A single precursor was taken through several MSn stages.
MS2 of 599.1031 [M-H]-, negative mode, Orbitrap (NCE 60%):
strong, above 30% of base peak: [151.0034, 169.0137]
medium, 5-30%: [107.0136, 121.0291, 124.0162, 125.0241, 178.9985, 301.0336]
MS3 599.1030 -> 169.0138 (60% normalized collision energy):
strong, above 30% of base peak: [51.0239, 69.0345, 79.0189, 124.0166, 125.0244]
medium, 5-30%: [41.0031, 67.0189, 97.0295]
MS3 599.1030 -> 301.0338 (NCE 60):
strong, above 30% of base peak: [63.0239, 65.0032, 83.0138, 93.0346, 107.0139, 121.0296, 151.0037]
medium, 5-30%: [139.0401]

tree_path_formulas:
C28H23O15- -(C21H18O10)-> C7H5O5-
C28H23O15- -(C13H14O8)-> C15H9O7-
Q: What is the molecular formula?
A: C28H24O15
Q: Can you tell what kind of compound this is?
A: Flavonoid glycosides
Q: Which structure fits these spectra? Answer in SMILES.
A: CC1OC(Oc2c(-c3ccc(O)c(O)c3)oc3cc(O)cc(O)c3c2=O)C(O)C(OC(=O)c2cc(O)c(O)c(O)c2)C1O
Q: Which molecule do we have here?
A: 3''-Galloylquercitrin
